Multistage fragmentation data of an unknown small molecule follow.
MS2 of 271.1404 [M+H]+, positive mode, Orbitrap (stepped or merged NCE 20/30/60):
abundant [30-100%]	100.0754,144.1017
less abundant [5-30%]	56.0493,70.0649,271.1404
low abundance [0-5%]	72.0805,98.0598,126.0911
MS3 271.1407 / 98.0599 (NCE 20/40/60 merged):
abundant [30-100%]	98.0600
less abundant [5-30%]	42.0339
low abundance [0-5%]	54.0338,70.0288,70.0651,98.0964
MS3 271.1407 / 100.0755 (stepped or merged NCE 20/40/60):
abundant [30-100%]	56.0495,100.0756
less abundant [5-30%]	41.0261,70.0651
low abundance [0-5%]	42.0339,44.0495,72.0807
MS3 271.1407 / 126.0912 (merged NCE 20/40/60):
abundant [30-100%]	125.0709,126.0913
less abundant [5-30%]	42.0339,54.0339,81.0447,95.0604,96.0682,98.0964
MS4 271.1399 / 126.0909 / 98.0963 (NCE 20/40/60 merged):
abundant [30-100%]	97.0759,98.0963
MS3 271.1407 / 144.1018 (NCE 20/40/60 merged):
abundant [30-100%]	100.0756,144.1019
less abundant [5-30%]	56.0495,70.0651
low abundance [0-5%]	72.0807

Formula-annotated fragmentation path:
C11H19N4O4+, minus C6H11N3O3 gives C5H8NO+
C11H19N4O4+, minus C6H9N3O3 gives C5H10NO+
C11H19N4O4+, minus C4H7N3O3 gives C7H12NO+, minus CO gives C6H12N+
C11H19N4O4+, minus C4H5N3O2 gives C7H14NO2+
{"formula": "C11H18N4O4", "class": "Organoheterocyclic compounds > Azoles > Imidazoles", "smiles": "Cc1ncc([N+](=O)[O-])n1CC(O)CN1CCOCC1", "name": "Morinidazole (R enantiomer)"}
